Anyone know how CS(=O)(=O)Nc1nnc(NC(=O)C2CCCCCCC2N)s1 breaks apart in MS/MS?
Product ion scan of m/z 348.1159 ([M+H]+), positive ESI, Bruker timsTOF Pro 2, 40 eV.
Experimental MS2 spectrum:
73.9940	45
109.1014	78	C8H13+
116.0155	572
141.9949	67
143.0026	52	C3H3N4OS+
154.1228	126	C9H16NO+
195.0010	999
220.9802	166	C4H5N4O3S2+
